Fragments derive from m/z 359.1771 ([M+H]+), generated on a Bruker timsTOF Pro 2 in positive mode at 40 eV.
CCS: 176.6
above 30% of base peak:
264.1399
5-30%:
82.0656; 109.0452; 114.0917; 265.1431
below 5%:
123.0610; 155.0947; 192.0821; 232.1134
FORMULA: C20H23FN2O3
NAME: 3-(4-fluorophenyl)-1-[(2S,4R)-4-methoxy-2-[(pyridin-3-yloxy)methyl]pyrrolidin-1-yl]propan-1-one
SMILES: COC1CC(COc2cccnc2)N(C(=O)CCc2ccc(F)cc2)C1
